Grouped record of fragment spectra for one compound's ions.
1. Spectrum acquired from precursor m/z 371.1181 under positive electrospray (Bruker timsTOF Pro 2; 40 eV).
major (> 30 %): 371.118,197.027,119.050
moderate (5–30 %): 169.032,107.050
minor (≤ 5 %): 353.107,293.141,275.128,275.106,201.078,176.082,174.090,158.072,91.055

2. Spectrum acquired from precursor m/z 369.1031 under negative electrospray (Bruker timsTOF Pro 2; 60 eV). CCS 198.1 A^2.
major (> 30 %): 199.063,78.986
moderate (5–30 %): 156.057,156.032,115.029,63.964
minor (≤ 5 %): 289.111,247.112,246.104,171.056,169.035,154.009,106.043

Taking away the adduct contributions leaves 370.1108 from 371.1181 as [M+H]+, 370.1104 from 369.1031 as [M-H]-.
1. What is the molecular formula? C18H18N4O3S
2. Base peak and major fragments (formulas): from the [M+H]+ precursor, 197.027 C9H9O3S+; 169.032 C8H9O2S+; 119.050 C8H7O+; 91.055 C7H7+
3. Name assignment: 5-methanesulfonyl-2-methyl-N-[3-(5-methyl-1H-1,2,4-triazol-3-yl)phenyl]benzamide
4. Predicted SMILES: N(C(=O)c1cc(S(C)(=O)=O)ccc1C)c1cccc(-c2n[nH]c(C)n2)c1
